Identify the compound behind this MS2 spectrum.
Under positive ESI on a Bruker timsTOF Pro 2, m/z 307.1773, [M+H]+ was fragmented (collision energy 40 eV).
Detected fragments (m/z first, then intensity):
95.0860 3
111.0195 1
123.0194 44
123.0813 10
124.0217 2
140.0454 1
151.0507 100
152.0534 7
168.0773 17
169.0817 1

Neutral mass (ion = [M+H]+): 307.1773 - 1.0073 = 306.1700 Da.
Candidates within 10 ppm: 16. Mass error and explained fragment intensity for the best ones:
C15H22N4O3 +2.7 ppm, 95%
C13H24F2N4S +3.4 ppm, 22%
C10H23ClN8O +5.5 ppm, 95%
C9H23N8O2P +6.1 ppm, 18%
Candidate C15H22N4O3 preferred (+2.7 ppm, RDBE 7); candidates such as C10H23ClN8O achieve the same coverage only with more heteroatom kinds.
Fragment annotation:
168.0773 C7H10N3O2+, loss of C8H13NO
151.0507 C7H7N2O2+, loss of C8H16N2O
123.0813 C8H11O+, loss of C7H12N4O2
123.0194 C5H3N2O2+, loss of C10H20N2O
Bond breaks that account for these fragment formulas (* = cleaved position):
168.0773 *NC(=O)c1cnn2c1OCCC2
151.0507 *C(=O)c1cnn2c1OCCC2
123.0813 *C(=O)CC1(*)CCCCC1
Output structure NC(=O)CC1(NC(=O)c2cnn3c2OCCC3)CCCCC1, formula C15H22N4O3.
